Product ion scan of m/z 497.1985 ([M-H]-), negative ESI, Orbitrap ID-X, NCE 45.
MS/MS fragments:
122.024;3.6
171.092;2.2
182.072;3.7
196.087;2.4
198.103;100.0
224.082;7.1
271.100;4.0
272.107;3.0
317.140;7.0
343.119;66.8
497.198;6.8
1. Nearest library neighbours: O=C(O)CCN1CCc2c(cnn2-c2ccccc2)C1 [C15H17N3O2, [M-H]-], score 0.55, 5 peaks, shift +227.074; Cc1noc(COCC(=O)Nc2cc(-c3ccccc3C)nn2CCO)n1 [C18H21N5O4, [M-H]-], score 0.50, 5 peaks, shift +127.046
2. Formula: C32H26N4O2
3. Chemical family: Benzene and substituted derivatives / Anilides
4. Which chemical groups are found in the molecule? amide, benzene ring, imidazole
5. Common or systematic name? Conivaptan
6. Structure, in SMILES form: Cc1nc2c([nH]1)CCN(C(=O)c1ccc(NC(=O)c3ccccc3-c3ccccc3)cc1)c1ccccc1-2
